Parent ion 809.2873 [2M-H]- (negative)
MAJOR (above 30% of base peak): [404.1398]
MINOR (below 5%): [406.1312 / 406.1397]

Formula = C18H23N5O4S
Fragments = 404.1398 C18H22N5O4S-
Instrument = Bruker timsTOF Pro 2
Collision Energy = 40 eV
Ccs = 275.8
